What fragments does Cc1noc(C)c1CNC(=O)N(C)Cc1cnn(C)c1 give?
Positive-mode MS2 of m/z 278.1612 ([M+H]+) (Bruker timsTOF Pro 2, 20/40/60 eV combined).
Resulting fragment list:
68.050 [8] C4H6N+, 83.060 [9] C4H7N2+, 95.061 [100] C5H7N2+, 98.060 [3] C5H8NO+, 99.056 [2] C4H7N2O+, 110.060 [13] C6H8NO+, 126.103 [11] C6H12N3+, 138.067 [3] C6H8N3O+, 153.067 [29] C7H9N2O2+, 181.109 [6] C8H13N4O+, 278.162 [45] C13H20N5O2+
